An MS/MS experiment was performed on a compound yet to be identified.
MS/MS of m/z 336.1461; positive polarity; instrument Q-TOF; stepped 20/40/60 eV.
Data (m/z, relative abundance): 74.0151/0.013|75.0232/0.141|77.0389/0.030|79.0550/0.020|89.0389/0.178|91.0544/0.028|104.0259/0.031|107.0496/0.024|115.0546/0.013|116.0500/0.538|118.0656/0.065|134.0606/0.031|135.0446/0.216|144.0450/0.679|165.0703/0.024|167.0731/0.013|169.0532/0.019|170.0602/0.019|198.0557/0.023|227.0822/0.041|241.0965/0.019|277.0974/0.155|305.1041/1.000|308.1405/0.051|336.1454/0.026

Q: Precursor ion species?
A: [M+H]+
Q: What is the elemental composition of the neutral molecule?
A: C18H17N5O2
Q: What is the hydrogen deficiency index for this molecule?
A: 13
Q: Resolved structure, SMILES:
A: CNC(=O)c1ccc(NC(=O)c2cccc(-n3ccnn3)c2)c(C)c1
